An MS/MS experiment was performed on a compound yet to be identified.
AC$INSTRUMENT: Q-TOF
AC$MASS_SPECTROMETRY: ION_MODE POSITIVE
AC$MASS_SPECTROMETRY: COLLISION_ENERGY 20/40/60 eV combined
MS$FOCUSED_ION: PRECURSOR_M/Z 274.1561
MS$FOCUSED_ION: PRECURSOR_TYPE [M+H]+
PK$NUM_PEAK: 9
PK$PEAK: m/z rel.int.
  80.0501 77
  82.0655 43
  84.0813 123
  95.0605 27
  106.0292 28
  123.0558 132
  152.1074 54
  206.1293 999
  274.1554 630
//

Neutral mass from [M+H]+: 274.1561 - 1.0073 = 273.1488 Da.
The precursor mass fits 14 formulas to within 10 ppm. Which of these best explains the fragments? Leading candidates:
C12H20FN3O3 -0.2 ppm, 31%
C15H19N3O2 +4.0 ppm, 100%
C10H20ClN7 +7.1 ppm, 96%
C8H16FN9O +9.7 ppm, 100%
Result: C15H19N3O2 (+4.0 ppm, RDBE 8). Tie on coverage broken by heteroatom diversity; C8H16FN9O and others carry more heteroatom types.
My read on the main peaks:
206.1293 C11H16N3O+, loss of C4H4O
152.1074 C9H14NO+, loss of C6H6N2O
123.0558 C6H7N2O+, loss of C9H13NO
84.0813 C5H10N+, loss of C10H10N2O2; tetrahydropyridinium (piperidine type)
82.0655 C5H8N+, loss of C10H12N2O2
80.0501 C5H6N+, loss of C10H14N2O2
These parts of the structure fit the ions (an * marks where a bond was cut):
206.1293 *N1CCC(NC(=O)c2ccncc2)CC1
152.1074 *C1CCN(C(=O)C2CC2)CC1
123.0558 *NC(=O)c1ccncc1
84.0813 *C1CCN(*)CC1
The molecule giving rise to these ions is O=C(NC1CCN(C(=O)C2CC2)CC1)c1ccncc1 (C15H19N3O2).
